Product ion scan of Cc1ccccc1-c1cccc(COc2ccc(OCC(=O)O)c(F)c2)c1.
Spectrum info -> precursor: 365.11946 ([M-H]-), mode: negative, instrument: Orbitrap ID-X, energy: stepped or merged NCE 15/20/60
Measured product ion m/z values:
(80.02628, 3); (107.01338, 3) (C6H3O2-); (108.02120, 13) (C6H4O2-); (123.00825, 13); (126.01172, 100) (C6H3FO2-); (135.00821, 3) (C7H3O3-); (136.01613, 21) (C7H4O3-); (139.01961, 8) (C7H4FO2-); (163.00310, 10) (C8H3O4-); (164.01093, 19) (C8H4O4-); (287.10633, 4) (C20H15O2-); (317.11662, 11) (C21H17O3-); (345.11131, 36) (C22H17O4-); (365.11735, 11) (C22H18FO4-)
